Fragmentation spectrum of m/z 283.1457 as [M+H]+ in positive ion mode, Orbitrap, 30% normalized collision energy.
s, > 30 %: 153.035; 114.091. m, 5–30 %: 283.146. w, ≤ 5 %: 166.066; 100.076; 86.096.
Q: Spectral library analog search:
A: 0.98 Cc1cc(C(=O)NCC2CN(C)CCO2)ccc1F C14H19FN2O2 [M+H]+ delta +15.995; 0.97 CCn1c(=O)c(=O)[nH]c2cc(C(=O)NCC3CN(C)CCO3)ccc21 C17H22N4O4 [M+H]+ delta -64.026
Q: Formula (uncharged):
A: C14H19FN2O3
Q: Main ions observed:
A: 166.066 C9H9FNO+, 153.035 C8H6FO2+, 114.091 C6H12NO+
Q: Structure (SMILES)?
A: COc1ccc(F)cc1C(=O)NCC1CN(C)CCO1
